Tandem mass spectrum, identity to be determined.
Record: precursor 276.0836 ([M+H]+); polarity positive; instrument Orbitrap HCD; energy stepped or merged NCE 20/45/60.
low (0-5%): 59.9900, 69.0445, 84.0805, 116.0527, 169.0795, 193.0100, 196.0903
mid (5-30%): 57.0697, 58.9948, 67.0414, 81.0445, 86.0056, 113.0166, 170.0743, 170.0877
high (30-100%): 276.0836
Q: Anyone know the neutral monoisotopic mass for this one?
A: 275.0762
Q: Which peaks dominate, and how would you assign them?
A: 196.0903 C9H14N3S+; 170.0743 C7H12N3S+; 86.0056 C3H4NS+; 58.9948 C2H3S+; 57.0697 C4H9+
Q: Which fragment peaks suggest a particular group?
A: 57.0697 = butyl cation
Q: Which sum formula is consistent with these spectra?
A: C10H17N3O2S2
Q: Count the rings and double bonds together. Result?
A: 4
Q: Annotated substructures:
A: aniline nitrogen
Q: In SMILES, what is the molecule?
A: CC(C)(C)c1nsc(N2CC(S(C)(=O)=O)C2)n1
